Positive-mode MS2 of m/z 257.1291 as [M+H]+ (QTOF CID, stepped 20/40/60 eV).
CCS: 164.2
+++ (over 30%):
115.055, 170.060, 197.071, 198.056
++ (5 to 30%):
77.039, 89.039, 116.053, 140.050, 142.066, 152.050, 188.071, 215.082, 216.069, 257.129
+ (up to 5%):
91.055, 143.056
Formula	C15H16N2O2
Smiles	CC(C)NC(=O)c1ccc(Oc2ccccc2)cn1
Name	5-phenoxy-N-(propan-2-yl)pyridine-2-carboxamide
